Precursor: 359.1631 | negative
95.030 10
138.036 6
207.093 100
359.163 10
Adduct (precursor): [M-H]-. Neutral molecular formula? C17H21FN6O2. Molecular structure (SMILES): CC(NC(=O)N1CCN(C(=O)c2ccc(F)cc2)CC1)c1ncnn1C. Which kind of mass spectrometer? Bruker timsTOF Pro 2. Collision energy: 20/40/60 eV combined. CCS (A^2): 198.3.
